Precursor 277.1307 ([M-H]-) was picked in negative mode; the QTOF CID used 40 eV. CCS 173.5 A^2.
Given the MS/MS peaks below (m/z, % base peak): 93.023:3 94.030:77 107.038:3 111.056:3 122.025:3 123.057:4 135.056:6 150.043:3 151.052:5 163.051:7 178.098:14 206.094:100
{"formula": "C13H18N4O3", "smiles": "CCNC(=O)N1CCN(C(=O)c2cc[nH]c(=O)c2)CC1"}
